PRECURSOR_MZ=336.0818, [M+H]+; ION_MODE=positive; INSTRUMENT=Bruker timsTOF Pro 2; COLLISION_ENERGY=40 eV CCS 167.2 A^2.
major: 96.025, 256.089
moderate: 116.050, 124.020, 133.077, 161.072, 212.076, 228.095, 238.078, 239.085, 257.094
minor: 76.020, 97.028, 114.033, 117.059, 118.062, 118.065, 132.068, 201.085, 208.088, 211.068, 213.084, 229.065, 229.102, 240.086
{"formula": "C15H14FN3O3S", "smiles": "CS(=O)(=O)N1CCc2c(NC(=O)c3ccc(F)cn3)cccc21"}
